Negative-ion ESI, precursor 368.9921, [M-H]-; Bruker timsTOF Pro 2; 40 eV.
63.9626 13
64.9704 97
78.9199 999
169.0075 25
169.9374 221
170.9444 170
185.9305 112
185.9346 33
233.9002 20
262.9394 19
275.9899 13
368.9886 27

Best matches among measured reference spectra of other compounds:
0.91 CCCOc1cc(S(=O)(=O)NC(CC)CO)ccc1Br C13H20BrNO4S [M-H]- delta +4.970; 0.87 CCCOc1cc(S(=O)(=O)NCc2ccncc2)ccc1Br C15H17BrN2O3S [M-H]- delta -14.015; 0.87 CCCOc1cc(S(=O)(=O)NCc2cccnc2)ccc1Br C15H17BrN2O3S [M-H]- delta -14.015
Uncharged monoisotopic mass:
369.9987
Empirical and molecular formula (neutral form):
C14H15BrN2O3S
SMILES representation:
CCOc1cc(S(=O)(=O)NCc2cccnc2)ccc1Br
Which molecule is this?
4-bromo-3-ethoxy-N-[(pyridin-3-yl)methyl]benzene-1-sulfonamide
